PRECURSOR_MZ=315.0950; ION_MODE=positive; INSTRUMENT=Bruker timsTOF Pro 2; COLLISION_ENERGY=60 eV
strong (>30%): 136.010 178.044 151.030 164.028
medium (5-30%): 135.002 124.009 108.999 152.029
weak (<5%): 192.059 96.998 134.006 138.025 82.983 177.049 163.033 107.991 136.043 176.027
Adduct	[M+H]+
Neutral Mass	314.0871
Candidate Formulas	C12H18N4O2S2 (+1.9 ppm), C14H16F2N2O2S (-7.4 ppm), C10H18O11 (+9.0 ppm); 64 CHNOPSFCl formulas within 10 ppm
Formula	C12H18N4O2S2
Precursor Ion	C12H19N4O2S2+
Fragments	192.059 C9H10N3S+, 178.044 C8H8N3S+, 164.028 C7H6N3S+, 152.029 C6H6N3S+, 136.010 C6H4N2S+, 135.002 C6H3N2S+
Smiles	N(CC)(CCCNc1ncnc2sccc12)S(C)(=O)=O
Name	N-ethyl-N-[3-({thieno[2,3-d]pyrimidin-4-yl}amino)propyl]methanesulfonamide
